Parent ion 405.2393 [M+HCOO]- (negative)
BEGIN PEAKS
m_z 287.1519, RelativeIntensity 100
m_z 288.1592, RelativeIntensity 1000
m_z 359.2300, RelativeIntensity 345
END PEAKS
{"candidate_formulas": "C21H32N2O3 (-0.5 ppm), C16H33ClN6O (+1.8 ppm), C22H30F2N2 (+9.4 ppm); 19 CHNOPSFCl formulas within 10 ppm", "formula": "C21H32N2O3", "smiles": "CC(CCc1ccc(OC(C)C)cc1)NC(=O)C1CC(=O)N(C(C)C)C1", "instrument": "Bruker timsTOF Pro 2", "collision_energy": "40 eV", "ccs": "211.4"}
